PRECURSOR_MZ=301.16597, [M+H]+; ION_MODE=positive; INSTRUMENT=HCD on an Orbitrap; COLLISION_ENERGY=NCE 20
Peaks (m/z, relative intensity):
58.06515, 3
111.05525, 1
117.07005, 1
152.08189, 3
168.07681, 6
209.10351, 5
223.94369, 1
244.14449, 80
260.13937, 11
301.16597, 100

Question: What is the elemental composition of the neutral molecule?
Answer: C16H20N4O2
Question: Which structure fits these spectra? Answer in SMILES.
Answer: c1ccccc1CC1CN(C(=O)c2nonc2C)CCN1C
